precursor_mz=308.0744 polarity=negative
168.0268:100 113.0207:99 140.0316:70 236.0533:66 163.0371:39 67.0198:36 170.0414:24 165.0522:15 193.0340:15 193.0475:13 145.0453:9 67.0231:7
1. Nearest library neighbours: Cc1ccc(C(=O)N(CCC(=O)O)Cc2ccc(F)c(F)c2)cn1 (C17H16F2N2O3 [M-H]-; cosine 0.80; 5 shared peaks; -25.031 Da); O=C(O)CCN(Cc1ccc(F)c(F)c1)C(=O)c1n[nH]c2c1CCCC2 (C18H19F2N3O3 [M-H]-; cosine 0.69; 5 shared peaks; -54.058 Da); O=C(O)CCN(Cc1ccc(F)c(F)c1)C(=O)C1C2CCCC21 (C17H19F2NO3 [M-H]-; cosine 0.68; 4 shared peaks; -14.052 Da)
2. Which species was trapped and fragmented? [M-H]-
3. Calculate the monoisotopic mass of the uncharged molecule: 309.0813
4. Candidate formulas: C10H19N3O4S2 (-0.1 ppm), C15H13F2NO4 (+1.3 ppm), C10H16F5NO2S (-1.7 ppm); 51 CHNOPSFCl formulas within 10 ppm
5. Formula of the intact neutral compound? C15H13F2NO4
6. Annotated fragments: 168.0268 C8H4F2NO-; 140.0316 C7H4F2N-; 113.0207 C6H3F2-
7. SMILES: c1(F)cc(CN(CCC(=O)O)C(=O)c2ccoc2)ccc1F
8. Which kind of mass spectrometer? Bruker timsTOF Pro 2
9. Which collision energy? 40 eV
10. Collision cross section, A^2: 169.8
